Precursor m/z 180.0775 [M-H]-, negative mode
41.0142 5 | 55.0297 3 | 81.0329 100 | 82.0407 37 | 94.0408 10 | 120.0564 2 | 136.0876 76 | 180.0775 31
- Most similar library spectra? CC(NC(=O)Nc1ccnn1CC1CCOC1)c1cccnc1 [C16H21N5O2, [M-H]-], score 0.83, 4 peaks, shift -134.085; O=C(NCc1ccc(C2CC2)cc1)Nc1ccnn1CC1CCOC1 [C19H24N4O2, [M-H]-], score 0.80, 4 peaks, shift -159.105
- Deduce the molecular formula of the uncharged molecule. C8H11N3O2
- List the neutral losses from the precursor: CO2 (carbon dioxide) to 136.0876
- 2D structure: C1CC(C(=O)O)CCn2cnnc21
- Which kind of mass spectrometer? Orbitrap ID-X, MSn scans merged into one pseudo-MS2
- Collision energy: NCE 20/30/40/60 merged
